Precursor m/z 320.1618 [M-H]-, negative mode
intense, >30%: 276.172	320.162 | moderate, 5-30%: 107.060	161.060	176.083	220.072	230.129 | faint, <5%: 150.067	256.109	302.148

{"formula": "C16H23N3O4", "fragments": "276.172 C15H22N3O2-, 230.129 C13H16N3O-, 176.083 C9H10N3O-", "smiles": "CCOC1CC(NC(=O)c2cc(C3CC3)[nH]n2)(C(=O)O)C1(C)C", "instrument": "Bruker timsTOF Pro 2", "collision_energy": "20 eV", "ccs": "197.7"}
